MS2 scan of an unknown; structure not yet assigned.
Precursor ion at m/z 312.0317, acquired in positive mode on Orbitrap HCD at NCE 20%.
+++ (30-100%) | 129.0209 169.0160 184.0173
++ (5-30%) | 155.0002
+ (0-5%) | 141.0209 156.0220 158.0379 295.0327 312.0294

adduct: [M+H]+
formula: C11H10ClN5O2S
smiles: Cc1n[nH]c(SCC(=O)Nc2ccc(Cl)cn2)nc1=O
